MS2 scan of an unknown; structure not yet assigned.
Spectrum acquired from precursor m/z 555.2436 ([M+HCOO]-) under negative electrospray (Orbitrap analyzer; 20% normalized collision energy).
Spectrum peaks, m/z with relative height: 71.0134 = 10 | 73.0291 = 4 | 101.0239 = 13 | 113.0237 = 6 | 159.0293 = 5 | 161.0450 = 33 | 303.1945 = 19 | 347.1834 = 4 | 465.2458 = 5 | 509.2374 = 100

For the [M+HCOO]- case the neutral comes to 555.2436 - 44.9982 = 510.2454 Da.
Note: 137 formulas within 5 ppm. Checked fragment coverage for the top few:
C25H33F3N4O4 0.0 ppm, 100%
C20H39N4O9P -0.1 ppm, 100%
C23H30N10O4 +0.5 ppm, 100%
C26H38O10 -2.2 ppm, 100%
Coverage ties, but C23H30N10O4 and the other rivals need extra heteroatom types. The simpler C26H38O10 is right (-2.2 ppm; RDBE 8).
Observed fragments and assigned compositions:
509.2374 C26H37O10-, loss of formic acid from the adduct (CH2O2)
303.1945 C19H27O3-, loss of C8H12O9
161.0450 C6H9O5-, loss of C21H30O7
101.0239 C4H5O3-, loss of C23H34O9
71.0134 C3H3O2-, loss of C24H36O10
Putative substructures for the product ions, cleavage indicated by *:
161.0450 *C1OC(CO)C(O)C(O)C1O
101.0239 *C(O)C(O)C(*)CO
71.0134 *C(O)C(*)CO
Ontology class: Prenol lipids / Terpene glycosides
Taken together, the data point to C=C1CCC2C(C)(CO)C(OC3OC(CO)C(O)C(O)C3O)CCC2(C)C1C(=O)CC1=CCOC1=O (C26H38O10).
